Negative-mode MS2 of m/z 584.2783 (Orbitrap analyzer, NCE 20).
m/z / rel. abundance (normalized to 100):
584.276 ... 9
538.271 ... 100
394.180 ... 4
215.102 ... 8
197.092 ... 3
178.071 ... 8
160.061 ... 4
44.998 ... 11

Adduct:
[M+HCOO]-
Neutral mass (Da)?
539.2803
From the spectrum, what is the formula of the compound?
C21H41N5O11
Formula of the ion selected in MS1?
C22H42N5O13-
Mass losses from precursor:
CH2O2 (formic acid from the adduct) to 538.271
Suggested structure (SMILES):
C(O)C1OC(OC2OC3CC(N)C(OC4C(N)CC(N)C(O)C4O)OC3C(O)C2NC)C(O)C(O)C1N
Substance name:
apramycin
Typical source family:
Streptomycetaceae
